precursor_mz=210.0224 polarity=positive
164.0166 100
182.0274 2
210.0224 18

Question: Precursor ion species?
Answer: [M+H]+
Question: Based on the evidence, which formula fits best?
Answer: C9H7NO3S
Question: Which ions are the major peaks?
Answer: 164.0166 C8H6NOS+
Question: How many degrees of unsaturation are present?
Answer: 7
Question: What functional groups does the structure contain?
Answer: carboxylic acid, furan, thiazole
Question: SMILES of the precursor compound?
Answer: O=C(O)Cc1csc(-c2ccco2)n1
Question: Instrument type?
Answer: Orbitrap ID-X
Question: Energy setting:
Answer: 20% (normalized)
